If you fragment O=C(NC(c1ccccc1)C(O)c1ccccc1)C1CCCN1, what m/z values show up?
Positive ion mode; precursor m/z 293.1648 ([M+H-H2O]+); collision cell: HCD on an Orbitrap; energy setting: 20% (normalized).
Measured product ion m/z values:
m/z 70.0650:647 196.1118:999 224.1068:252 293.1645:57
